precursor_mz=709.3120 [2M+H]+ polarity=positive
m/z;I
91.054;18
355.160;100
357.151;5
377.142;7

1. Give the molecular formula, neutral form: C19H22N4OS
2. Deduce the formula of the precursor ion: C38H45N8O2S2+
3. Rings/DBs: 11
4. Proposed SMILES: C1CCC2(CNC(=O)C2)CN1c1cncc(SCc2ccccc2)n1
5. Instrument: Bruker timsTOF Pro 2
6. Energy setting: stepped 20/40/60 eV
7. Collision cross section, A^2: 256.0
